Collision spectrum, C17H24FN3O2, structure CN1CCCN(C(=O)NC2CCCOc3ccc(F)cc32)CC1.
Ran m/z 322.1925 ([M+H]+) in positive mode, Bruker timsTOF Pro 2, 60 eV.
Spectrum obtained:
'70.065' '3'; '72.081' '36'; '77.039' '5'; '83.029' '9'; '84.081' '6'; '87.092' '56'; '97.045' '6'; '109.045' '100'; '113.071' '13'; '113.108' '11'; '115.054' '9'; '115.123' '88'; '117.069' '5'; '125.040' '32'; '137.076' '7'; '150.047' '5'; '165.071' '4'
